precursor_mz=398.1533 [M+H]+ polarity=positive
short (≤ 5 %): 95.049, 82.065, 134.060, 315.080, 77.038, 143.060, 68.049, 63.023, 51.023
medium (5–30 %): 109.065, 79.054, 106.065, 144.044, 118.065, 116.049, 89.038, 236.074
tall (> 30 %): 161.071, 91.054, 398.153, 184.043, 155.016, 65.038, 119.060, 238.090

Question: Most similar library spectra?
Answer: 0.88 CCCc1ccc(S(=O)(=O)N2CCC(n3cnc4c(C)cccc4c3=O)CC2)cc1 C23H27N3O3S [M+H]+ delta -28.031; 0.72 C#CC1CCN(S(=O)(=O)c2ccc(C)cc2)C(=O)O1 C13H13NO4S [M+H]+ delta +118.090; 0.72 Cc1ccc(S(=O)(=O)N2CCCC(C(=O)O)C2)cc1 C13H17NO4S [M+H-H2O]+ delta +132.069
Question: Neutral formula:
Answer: C21H23N3O3S
Question: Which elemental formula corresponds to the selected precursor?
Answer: C21H24N3O3S+
Question: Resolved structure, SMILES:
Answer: Cc1ccc(S(=O)(=O)N2CCC(n3cnc4ccc(C)cc4c3=O)CC2)cc1
Question: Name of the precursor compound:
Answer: 6-METHYL-3-[1-(4-METHYLBENZENESULFONYL)PIPERIDIN-4-YL]-3,4-DIHYDROQUINAZOLIN-4-ONE
Question: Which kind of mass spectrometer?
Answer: Orbitrap ID-X, MSn scans merged into one pseudo-MS2
Question: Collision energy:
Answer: NCE 20/30/40/60 merged
